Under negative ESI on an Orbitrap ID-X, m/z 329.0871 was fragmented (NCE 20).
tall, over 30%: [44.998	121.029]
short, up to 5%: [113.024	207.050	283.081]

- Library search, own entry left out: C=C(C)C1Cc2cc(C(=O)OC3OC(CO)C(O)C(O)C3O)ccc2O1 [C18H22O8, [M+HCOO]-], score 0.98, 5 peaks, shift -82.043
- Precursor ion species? [M+HCOO]-
- Which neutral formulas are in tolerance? C14H15ClF2N2 (-1.0 ppm), C11H18F2O4S (-1.7 ppm), C10H8N10O (+2.3 ppm), C13H16O7 (-2.5 ppm), C10H16F3N2O2P (-4.4 ppm); 16 CHNOPSFCl formulas within 5 ppm
- Which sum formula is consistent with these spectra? C13H16O7
- Ion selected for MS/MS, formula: C14H17O9-
- Natural-product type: Shikimates and Phenylpropanoids / Phenolic acids (C6-C1) / Simple phenolic acids
- Compound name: periplanetin
- Structure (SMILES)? O=C(OC1OC(CO)C(O)C(O)C1O)c1ccccc1
